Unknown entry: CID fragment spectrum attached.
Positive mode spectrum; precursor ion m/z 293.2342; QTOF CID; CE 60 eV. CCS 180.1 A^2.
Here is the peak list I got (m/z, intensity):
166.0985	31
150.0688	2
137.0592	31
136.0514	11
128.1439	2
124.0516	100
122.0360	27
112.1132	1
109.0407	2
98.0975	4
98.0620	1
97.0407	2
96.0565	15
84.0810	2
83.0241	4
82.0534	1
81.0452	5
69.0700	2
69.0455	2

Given [M+H]+, one obtains M = 293.2342 - 1.0073 = 292.2269 Da.
Of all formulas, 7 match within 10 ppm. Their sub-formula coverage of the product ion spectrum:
C13H29FN4O2 -1.8 ppm, 5%
C16H28N4O +2.1 ppm, 99%
C14H33N2O2P -3.6 ppm, 5%
C9H25FN10 +7.4 ppm, 19%
C16H28N4O explains m/z 124.0516 as C5H6N3O+, a fragment for which C9H25FN10 has no subformula.
Looks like C16H28N4O is the answer: fragments fit, +2.1 ppm, RDBE 5.
Interpretation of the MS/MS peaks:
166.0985 C8H12N3O+, loss of C8H17N
137.0592 C6H7N3O+, loss of C10H22N
124.0516 C5H6N3O+, loss of C11H23N
122.0360 C5H4N3O+, loss of C11H25N
96.0565 C4H6N3+, loss of C12H23NO
Structural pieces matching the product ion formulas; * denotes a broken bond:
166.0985 *C(=O)Nc1cc(CCC)nn1C
137.0592 *Cc1cc(NC(*)=O)n(C)n1
124.0516 *C(=O)Nc1cc(*)nn1C
122.0360 *C(=O)Nc1cc(*)nn1C
All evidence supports C16H28N4O with the connectivity C1CCN(C(=O)Nc2cc(CCC)nn2C)CCC1CC.
